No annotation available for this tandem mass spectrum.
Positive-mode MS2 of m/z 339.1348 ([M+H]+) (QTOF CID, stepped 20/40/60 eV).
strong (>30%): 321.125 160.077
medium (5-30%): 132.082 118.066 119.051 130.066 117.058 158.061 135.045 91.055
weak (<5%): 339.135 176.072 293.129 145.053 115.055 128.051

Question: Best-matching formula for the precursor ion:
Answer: C19H19N2O4+
Question: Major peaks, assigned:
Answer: 321.125 C19H17N2O3+, 160.077 C10H10NO+, 158.061 C10H8NO+, 132.082 C9H10N+, 130.066 C9H8N+, 119.051 C8H7O+, 118.066 C8H8N+, 117.058 C8H7N+
Question: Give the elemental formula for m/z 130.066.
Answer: C9H8N+
Question: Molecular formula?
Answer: C19H18N2O4
Question: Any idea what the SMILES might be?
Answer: CN1C(=O)CC(C(=O)NCc2cccc(C(=O)O)c2)c2ccccc21
